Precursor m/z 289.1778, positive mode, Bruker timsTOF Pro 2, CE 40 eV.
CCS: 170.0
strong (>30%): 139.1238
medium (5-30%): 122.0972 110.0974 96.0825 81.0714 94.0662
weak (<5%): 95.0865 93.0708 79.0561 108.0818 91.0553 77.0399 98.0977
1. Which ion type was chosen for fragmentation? [M+H]+
2. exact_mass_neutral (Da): 288.1699
3. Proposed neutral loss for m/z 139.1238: C6H6N4O
4. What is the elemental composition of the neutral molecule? C14H20N6O
5. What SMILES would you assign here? Cn1ccn2c(CN3CC(N)C4(CCC4)C3)nnc2c1=O
